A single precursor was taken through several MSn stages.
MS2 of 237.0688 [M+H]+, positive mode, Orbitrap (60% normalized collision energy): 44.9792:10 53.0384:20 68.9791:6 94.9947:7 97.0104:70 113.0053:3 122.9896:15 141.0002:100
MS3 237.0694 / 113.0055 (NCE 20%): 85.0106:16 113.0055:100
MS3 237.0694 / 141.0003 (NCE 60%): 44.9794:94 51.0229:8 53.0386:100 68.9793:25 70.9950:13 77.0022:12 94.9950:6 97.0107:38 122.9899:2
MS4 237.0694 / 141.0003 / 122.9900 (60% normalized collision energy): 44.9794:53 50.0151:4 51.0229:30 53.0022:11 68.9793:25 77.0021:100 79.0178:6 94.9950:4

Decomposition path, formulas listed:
C11H13N2O2S+, minus C6H8N2O gives C5H5OS+
C11H13N2O2S+, minus C5H8N2 gives C6H5O2S+, minus H2O gives C6H3OS+
Q: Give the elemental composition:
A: C11H12N2O2S
Q: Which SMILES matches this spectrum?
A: Cc1cc(C)n(Cc2csc(C(=O)O)c2)n1
